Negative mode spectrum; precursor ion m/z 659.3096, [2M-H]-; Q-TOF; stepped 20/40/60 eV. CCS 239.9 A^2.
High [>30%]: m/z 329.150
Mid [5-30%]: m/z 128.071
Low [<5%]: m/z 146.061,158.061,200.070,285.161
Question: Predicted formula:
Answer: C18H22N2O4
Question: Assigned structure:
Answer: CC1(C(=O)O)CCN(C(=O)CCC2Cc3ccccc3NC2=O)C1
